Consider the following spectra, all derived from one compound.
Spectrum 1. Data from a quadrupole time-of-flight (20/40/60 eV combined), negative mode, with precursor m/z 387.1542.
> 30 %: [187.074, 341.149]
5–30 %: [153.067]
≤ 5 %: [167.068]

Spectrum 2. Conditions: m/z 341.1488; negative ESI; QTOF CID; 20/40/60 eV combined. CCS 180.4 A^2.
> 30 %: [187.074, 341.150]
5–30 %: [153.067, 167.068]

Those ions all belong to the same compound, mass 342.1560 from 387.1542 as [M+HCOO]-; 342.1561 from 341.1488 as [M-H]-.
Anyone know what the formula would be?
C17H21F3N2O2
Main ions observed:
from the [M+HCOO]- precursor, 341.149 C17H20F3N2O2-; 187.074 C10H10F3-; 153.067 C7H9N2O2-
SMILES:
CC(C)(C(=O)NCCNC(=O)C1CC1)c1cccc(C(F)(F)F)c1
